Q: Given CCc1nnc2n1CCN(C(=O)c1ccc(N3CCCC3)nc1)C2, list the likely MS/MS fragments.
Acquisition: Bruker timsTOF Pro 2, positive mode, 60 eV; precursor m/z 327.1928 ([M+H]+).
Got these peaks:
short at m/z 105.045 [C6H5N2+].
medium at m/z 70.066 [C4H8N+] 78.035 [C5H4N+] 130.066 [C9H8N+] 132.068 [C8H8N2+] 147.092 [C9H11N2+].
tall at m/z 120.081 175.087 [C10H11N2O+].
Collision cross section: 186.7
